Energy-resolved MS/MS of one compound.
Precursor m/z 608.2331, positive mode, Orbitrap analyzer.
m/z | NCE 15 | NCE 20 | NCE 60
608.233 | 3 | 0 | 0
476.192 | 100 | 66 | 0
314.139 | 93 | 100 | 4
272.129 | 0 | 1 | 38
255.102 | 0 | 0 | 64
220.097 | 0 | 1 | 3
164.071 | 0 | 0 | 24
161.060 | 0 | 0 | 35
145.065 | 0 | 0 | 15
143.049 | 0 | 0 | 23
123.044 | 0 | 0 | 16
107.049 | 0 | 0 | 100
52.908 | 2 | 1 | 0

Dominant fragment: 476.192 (C24H30NO9+) at low energy, 107.049 (C7H7O+) at high energy.
Ion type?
[M+H]+
Anyone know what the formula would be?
C29H37NO13
Chemical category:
Isoquinolines and derivatives / Benzylisoquinolines
Write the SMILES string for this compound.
CC(=O)N1CCc2ccc(O)c(OC3OC(COC4OCC(O)(CO)C4O)C(O)C(O)C3O)c2C1Cc1ccc(O)cc1
